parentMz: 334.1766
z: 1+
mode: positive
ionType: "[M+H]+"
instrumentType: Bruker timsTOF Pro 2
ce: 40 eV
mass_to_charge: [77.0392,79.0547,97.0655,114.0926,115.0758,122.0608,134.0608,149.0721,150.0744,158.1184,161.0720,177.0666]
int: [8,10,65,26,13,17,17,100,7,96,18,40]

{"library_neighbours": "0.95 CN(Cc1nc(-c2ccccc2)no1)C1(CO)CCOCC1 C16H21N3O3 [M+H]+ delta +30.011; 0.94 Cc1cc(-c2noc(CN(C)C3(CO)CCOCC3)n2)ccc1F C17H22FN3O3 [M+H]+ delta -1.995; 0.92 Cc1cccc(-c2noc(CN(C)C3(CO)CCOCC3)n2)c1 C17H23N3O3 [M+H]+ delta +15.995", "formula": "C17H23N3O4", "smiles": "COc1ccc(-c2noc(CN(C)C3(CO)CCOCC3)n2)cc1", "name": "[4-({[3-(4-methoxyphenyl)-1,2,4-oxadiazol-5-yl]methyl}(methyl)amino)oxan-4-yl]methanol"}
